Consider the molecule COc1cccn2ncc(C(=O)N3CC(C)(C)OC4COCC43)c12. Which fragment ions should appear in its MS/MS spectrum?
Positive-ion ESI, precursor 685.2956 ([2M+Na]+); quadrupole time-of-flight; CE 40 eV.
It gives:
strong (>30%): 354.142 [C17H21N3NaO4+]
medium (5-30%): 218.081
weak (<5%): 152.119
Collision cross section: 257.9
